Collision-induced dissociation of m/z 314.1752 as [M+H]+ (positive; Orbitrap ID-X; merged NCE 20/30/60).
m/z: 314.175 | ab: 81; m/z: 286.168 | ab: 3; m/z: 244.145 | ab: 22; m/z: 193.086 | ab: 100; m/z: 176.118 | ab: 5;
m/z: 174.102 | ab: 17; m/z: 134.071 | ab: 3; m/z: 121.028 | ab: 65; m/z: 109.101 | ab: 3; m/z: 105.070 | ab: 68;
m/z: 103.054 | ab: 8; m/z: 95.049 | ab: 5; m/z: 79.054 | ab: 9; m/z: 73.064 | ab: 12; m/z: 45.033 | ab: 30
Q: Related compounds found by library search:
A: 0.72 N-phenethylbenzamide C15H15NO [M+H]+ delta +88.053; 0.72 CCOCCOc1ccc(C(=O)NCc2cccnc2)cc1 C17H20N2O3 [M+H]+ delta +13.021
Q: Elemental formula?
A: C19H23NO3
Q: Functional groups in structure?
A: amide; benzene ring
Q: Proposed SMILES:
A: CCOCCOc1ccc(C(=O)NCCc2ccccc2)cc1
Q: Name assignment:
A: 4-(2-ethoxyethoxy)-N-(2-phenylethyl)benzamide
